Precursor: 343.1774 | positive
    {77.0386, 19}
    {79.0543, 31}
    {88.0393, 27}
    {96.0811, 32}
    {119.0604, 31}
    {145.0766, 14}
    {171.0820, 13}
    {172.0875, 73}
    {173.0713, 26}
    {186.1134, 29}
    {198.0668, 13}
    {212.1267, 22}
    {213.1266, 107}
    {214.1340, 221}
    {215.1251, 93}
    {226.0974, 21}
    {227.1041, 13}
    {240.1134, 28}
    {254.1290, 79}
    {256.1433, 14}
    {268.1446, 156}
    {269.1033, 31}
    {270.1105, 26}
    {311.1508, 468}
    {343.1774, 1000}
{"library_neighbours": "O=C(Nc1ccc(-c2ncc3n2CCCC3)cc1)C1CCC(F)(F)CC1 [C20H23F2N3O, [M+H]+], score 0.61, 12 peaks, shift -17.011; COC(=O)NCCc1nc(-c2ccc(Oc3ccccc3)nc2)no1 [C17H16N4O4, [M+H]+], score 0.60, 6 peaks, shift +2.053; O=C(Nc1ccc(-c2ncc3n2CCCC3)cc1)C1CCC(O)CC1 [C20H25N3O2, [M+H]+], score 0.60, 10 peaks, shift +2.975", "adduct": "[M+H]+", "formula": "C18H22N4O3", "precursor_ion": "C18H23N4O3+", "rdbe": "10", "groups": "amide; methoxy; carbamate; benzene ring; imidazole", "smiles": "COC(=O)NCCC(=O)Nc1ccc(-c2ncc3n2CCCC3)cc1", "instrument": "Bruker timsTOF Pro 2", "collision_energy": "20/40/60 eV combined", "ccs": "189.8"}
